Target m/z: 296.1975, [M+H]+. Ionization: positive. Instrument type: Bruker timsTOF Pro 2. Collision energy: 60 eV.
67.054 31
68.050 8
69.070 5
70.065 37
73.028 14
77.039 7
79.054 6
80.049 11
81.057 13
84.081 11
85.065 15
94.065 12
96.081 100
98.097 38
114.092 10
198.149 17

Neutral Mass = 295.1896
Formula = C15H25N3O3
Fragments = 198.149 C11H20NO2+, 98.097 C6H12N+, 96.081 C6H10N+, 85.065 C5H9O+, 81.057 C5H7N+, 73.028 C3H5O2+, 70.065 C4H8N+, 67.054 C5H7+
Rdbe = 5
Smiles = CCc1nc(C2CCCN2CCOCC2CCCO2)no1
